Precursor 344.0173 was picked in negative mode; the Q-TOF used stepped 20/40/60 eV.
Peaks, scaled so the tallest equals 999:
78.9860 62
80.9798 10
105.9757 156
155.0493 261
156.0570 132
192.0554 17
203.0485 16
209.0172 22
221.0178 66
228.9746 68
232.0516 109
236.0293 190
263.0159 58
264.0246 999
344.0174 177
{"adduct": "[M-H]-", "neutral_mass": "345.0242", "precursor_ion": "C15H10N3O3S2-", "fragments": "264.0246 C14H6N3OS-, 236.0293 C13H6N3S-, 156.0570 C9H6N3-", "formula": "C15H11N3O3S2", "rdbe": "12", "smiles": "CS(=O)(=O)c1cc(-c2nc(-c3cccc4[nH]ccc34)no2)cs1"}
